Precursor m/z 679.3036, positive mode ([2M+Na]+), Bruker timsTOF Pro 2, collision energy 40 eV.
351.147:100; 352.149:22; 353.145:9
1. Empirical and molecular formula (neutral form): C14H24N4O3S
